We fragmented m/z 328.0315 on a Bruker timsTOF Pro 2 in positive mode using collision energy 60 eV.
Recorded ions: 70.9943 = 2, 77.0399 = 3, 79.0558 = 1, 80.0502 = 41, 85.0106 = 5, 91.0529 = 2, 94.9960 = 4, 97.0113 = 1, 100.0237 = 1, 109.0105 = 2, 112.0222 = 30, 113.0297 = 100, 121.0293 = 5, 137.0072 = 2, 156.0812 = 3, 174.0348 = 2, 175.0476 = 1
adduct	[M+H]+
neutral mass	327.0235
precursor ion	C13H14NO5S2+
fragments	121.0293 C7H5O2+, 113.0297 C5H7NS+, 112.0222 C5H6NS+, 94.9960 C5H3S+, 85.0106 C4H5S+
diagnostic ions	77.0399 = phenyl
formula	C13H13NO5S2
smiles	c1(C)cc(C(=O)O)c(O)c(S(=O)(=O)Nc2cscc2C)c1
